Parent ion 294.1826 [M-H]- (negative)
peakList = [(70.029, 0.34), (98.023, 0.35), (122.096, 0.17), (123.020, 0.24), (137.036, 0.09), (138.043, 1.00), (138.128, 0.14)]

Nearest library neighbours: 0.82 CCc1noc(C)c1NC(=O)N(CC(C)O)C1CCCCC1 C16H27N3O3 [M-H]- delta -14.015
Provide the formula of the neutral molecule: C15H25N3O3
Q: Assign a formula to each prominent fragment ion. 138.128 C9H16N-, 138.043 C6H6N2O2-, 137.036 C6H5N2O2-, 123.020 C5H3N2O2-, 70.029 C3H4NO-
Anyone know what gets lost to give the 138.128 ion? C6H8N2O3
Please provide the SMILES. Cc1noc(C)c1NC(=O)N(CC(C)O)C1CCCCC1
MS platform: Bruker timsTOF Pro 2
Energy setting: 40 eV
Collision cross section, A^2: 195.3
